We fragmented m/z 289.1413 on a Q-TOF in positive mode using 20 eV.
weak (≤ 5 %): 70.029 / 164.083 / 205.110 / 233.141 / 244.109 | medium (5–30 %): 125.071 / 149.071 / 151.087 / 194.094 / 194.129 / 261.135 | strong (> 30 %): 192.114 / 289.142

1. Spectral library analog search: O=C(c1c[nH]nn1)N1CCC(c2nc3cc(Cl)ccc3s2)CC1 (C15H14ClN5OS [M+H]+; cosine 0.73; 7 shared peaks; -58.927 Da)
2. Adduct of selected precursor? [M+H]+
3. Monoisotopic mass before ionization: 288.1335
4. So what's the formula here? C13H16N6O2
5. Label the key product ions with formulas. 194.094 C9H12N3O2+, 192.114 C10H14N3O+, 151.087 C8H11N2O+, 149.071 C8H9N2O+, 125.071 C6H9N2O+
6. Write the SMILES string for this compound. COc1ccnc(N2CCN(C(=O)c3c[nH]nn3)CC2)c1
